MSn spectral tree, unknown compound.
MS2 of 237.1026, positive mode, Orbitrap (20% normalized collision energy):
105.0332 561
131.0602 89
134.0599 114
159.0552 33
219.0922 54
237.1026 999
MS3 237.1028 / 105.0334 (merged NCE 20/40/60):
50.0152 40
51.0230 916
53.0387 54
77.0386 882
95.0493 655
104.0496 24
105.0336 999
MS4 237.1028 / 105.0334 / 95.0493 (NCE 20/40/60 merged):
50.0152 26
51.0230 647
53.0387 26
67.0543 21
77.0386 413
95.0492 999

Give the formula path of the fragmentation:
C15H13N2O+, minus C8H8N2 gives C7H5O+
Q: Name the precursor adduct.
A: [M+H]+
Q: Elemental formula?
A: C15H12N2O
Q: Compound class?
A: Organoheterocyclic compounds > Indoles and derivatives > Indoles
Q: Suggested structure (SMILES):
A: O=C(Nc1ccc2[nH]ccc2c1)c1ccccc1
Q: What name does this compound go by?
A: N-(1H-indol-5-yl)benzamide
